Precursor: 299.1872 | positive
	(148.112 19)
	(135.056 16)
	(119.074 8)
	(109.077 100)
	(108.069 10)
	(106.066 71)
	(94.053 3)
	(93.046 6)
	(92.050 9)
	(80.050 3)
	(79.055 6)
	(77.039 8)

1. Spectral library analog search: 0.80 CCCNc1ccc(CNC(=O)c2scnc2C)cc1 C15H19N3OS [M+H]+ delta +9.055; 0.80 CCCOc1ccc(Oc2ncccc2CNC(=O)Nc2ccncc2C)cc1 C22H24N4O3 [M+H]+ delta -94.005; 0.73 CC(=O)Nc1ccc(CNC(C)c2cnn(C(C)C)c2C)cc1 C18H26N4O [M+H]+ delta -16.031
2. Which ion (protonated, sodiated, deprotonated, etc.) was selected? [M+H]+
3. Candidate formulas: C17H22N4O (+1.9 ppm), C17H30S2 (+3.5 ppm), C11H27ClN4O3 (+9.2 ppm); 18 CHNOPSFCl formulas within 10 ppm
4. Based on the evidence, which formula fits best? C17H22N4O
5. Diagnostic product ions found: 77.039 = phenyl
6. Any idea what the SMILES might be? CCCNc1ccc(CNC(=O)Nc2ccncc2C)cc1
7. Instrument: Bruker timsTOF Pro 2
8. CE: 60 eV
9. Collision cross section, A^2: 178.9
